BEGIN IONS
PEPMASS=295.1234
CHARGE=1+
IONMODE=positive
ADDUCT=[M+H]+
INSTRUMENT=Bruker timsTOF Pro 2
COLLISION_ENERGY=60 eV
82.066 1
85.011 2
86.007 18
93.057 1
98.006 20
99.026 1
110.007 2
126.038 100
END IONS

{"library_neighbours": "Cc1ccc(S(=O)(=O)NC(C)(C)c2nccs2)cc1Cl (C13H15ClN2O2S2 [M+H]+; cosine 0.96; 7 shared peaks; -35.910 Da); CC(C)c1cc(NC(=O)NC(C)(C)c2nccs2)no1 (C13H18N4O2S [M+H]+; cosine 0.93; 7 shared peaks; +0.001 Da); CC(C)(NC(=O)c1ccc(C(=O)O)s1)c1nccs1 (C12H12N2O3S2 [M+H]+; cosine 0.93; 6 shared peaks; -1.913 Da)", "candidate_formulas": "C7H17F3N4O5 (+3.5 ppm), C13H18N4O2S (+3.7 ppm), C10H14N8O3 (-9.4 ppm); 34 CHNOPSFCl formulas within 10 ppm", "formula": "C13H18N4O2S", "precursor_ion": "C13H19N4O2S+", "fragments": "126.038 C6H8NS+; 86.007 C3H4NS+", "groups": "urea; thiazole", "smiles": "CCc1onc(C)c1NC(=O)NC(C)(C)c1nccs1"}
